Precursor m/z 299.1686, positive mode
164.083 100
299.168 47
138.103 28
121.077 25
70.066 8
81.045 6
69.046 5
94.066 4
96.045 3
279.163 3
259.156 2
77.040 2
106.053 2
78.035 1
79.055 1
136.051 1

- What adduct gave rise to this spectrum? [M+H]+
- Which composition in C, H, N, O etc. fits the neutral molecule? C14H20F2N4O
- Can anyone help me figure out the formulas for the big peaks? 279.163 C14H20FN4O+, 164.083 C8H10N3O+, 96.045 C5H6NO+, 94.066 C6H8N+, 70.066 C4H8N+, 69.046 C3H5N2+
- Are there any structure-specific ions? 70.066 = pyrrolinium (proline/pyrrolidine immonium)
- Note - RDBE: 6
- Propose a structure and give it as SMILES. O=C(NCC1CCCC1(F)F)N1CCC(n2cccn2)C1
- MS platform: Bruker timsTOF Pro 2
- CE: 20/40/60 eV combined
- Collision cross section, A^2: 162.9
